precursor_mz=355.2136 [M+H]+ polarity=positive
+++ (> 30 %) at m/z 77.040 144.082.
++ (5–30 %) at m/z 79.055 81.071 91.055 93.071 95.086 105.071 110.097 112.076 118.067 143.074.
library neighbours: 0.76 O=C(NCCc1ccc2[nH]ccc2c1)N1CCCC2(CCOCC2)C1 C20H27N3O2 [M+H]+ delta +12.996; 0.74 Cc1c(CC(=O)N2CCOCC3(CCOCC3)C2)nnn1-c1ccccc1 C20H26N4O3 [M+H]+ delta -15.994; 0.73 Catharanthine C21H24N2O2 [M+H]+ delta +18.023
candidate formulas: C12H28ClFN8O (+1.3 ppm), C11H28FN8O2P (+1.8 ppm), C20H26N4O2 (+2.1 ppm), C10H30N10S2 (-9.3 ppm); 39 CHNOPSFCl formulas within 10 ppm
formula: C20H26N4O2
diagnostic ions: 77.040 = phenyl
smiles: Cc1c(CC(=O)N2CCC3(CCOCC3)C2C)nnn1-c1ccccc1
instrument: Bruker timsTOF Pro 2
collision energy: 60 eV
ccs: 193.3
